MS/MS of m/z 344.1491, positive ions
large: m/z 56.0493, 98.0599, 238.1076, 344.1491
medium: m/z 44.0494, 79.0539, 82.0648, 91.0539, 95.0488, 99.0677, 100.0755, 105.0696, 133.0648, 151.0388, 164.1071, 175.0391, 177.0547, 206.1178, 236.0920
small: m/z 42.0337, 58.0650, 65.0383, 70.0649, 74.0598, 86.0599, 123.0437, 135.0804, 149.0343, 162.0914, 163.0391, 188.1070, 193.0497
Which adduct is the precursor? [M+H]+
Which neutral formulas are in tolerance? C19H21NO5 (-0.4 ppm), C12H27ClN3O4P (-2.8 ppm), C20H25NS2 (-3.0 ppm), C12H18FN7O4 (+4.1 ppm); 26 CHNOPSFCl formulas within 5 ppm
Write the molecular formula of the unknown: C19H21NO5
Identify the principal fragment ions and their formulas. 238.1076 C12H16NO4+; 236.0920 C12H14NO4+; 206.1178 C12H16NO2+; 175.0391 C10H7O3+; 105.0696 C8H9+; 98.0599 C5H8NO+; 79.0539 C6H7+; 56.0493 C3H6N+
Deduced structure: O=C(O)c1ccc(OCC(O)CN2CCOc3ccccc3C2)cc1
Instrument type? Orbitrap ID-X
Which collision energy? merged NCE 20/30/60
